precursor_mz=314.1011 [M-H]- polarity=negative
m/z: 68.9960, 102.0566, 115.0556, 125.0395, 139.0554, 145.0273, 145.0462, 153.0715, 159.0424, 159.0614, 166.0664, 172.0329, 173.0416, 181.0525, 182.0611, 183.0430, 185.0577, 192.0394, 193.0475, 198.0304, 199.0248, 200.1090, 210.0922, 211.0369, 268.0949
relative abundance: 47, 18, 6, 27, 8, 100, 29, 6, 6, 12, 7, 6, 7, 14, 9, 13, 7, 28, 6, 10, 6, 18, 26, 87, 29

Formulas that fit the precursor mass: C15H16F3NO3 (+0.5 ppm), C8H13F4N7O2 (+5.4 ppm), C11H12F3N7O (+9.0 ppm); 46 CHNOPSFCl formulas within 10 ppm. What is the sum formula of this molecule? C15H16F3NO3. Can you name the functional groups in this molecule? carboxylic acid, amide, benzene ring, trifluoromethyl. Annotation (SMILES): C1(c2ccccc2C(F)(F)F)CC1C(=O)N(C)C(C)C(=O)O. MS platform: Bruker timsTOF Pro 2. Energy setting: 40 eV. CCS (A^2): 169.3.
